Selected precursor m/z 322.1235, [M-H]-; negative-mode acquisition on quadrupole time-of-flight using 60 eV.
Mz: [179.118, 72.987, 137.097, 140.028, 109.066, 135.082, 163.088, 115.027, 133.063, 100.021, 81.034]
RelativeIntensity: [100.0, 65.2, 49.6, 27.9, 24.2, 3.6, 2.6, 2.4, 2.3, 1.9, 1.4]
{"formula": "C15H21N3O3S", "smiles": "O=C(O)CC1(CC(=O)Nc2nnc(C3CC3)s2)CCCCC1"}
